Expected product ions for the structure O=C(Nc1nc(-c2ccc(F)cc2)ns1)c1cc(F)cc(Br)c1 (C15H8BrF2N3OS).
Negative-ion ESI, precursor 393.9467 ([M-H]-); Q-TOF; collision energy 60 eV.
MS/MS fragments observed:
78.919 <0.856> | 133.020 <0.066> | 197.937 <0.123> | 240.942 <1.000>
Ion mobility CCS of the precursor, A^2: 178.3
